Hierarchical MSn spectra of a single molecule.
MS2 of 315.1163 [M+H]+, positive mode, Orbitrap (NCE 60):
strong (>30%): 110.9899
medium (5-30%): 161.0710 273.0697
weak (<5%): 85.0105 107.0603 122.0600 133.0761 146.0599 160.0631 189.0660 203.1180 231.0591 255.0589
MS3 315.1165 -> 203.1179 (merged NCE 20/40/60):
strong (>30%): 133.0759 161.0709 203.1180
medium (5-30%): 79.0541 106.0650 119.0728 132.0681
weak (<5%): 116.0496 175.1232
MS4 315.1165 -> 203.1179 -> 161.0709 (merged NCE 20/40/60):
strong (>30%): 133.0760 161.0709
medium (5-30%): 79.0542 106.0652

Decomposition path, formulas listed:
C17H19N2O2S+ -(C5H4OS)-> C12H15N2O+ -(C3H6)-> C9H9N2O+
formula: C17H18N2O2S
smiles: CCCN1C(=O)CCc2cc(NC(=O)c3cccs3)ccc21
